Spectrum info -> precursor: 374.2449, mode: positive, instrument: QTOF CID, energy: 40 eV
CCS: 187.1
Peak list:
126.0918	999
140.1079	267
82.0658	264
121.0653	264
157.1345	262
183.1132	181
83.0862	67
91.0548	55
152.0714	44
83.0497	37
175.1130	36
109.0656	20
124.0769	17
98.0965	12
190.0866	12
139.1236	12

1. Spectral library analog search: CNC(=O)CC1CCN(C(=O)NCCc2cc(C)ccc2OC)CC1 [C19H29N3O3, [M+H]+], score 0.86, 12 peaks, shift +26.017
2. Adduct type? [M+H]+
3. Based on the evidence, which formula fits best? C21H31N3O3
4. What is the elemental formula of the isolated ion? C21H32N3O3+
5. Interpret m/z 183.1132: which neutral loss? C12H17NO
6. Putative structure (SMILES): CNC(=O)CC1CCN(C(=O)NCC2(c3ccccc3OC)CCC2)CC1
7. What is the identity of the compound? N-{[1-(2-methoxyphenyl)cyclobutyl]methyl}-4-[(methylcarbamoyl)methyl]piperidine-1-carboxamide
